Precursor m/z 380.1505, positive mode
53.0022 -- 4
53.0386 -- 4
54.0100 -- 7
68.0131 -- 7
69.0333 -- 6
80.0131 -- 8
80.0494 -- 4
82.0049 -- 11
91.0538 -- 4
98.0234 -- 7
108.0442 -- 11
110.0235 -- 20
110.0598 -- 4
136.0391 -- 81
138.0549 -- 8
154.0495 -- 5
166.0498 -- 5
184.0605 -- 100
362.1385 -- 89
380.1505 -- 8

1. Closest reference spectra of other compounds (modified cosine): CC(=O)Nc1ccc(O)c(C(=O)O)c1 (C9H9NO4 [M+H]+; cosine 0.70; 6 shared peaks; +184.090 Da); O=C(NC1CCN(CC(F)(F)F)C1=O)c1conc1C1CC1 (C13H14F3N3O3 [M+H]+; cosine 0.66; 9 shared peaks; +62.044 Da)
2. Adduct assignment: [M+H]+
3. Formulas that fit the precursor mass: C15H18F5N5O (+0.2 ppm), C11H24ClF2N5O5 (-0.5 ppm), C14H29Cl2F2N3S (+1.3 ppm), C18H17F4N5 (+3.2 ppm), C22H21NO5 (+3.3 ppm); 46 CHNOPSFCl formulas within 5 ppm
4. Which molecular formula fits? C22H21NO5
5. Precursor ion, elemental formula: C22H22NO5+
6. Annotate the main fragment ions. 362.1385 C22H20NO4+; 184.0605 C8H10NO4+; 136.0391 C7H6NO2+; 110.0235 C5H4NO2+; 82.0049 C4H2O2+
7. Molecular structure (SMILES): O=C1C2C3c4ccccc4C(c4ccccc43)C2C(=O)N1C(CO)(CO)CO
8. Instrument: Orbitrap ID-X, MSn scans merged into one pseudo-MS2
9. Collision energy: stepped or merged NCE 15/20/40/60
